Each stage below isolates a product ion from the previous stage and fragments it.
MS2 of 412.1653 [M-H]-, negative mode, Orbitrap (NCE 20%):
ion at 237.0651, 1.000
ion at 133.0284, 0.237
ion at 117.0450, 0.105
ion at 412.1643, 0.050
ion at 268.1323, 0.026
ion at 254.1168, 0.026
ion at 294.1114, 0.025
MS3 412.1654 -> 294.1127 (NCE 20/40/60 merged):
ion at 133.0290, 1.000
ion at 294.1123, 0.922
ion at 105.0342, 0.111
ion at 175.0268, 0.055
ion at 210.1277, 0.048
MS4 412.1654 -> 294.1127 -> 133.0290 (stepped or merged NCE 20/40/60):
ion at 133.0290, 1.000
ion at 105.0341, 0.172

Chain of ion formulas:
C25H22N3O3- -(C7H6N2)-> C18H16NO3- -(C10H11NO)-> C8H5O2-
Determine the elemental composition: C25H23N3O3
Translate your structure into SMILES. CCc1cccc(C)c1NC(=O)COc1ccccc1C(=O)Nc1ccc(C#N)cc1
